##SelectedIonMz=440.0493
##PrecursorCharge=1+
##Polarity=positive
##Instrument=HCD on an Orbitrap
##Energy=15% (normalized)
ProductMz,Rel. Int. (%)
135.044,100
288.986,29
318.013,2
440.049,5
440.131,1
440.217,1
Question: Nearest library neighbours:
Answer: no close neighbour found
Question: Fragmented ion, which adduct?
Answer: [M+H]+
Question: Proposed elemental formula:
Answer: C22H18BrNO4
Question: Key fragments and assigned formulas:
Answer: 288.986 C14H10BrO2+; 135.044 C8H7O2+
Question: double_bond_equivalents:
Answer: 14
Question: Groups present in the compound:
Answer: amide, benzene ring, aryl bromide
Question: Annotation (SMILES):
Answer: O=C(NCc1ccc2c(c1)OCO2)c1ccc(COc2ccc(Br)cc2)cc1
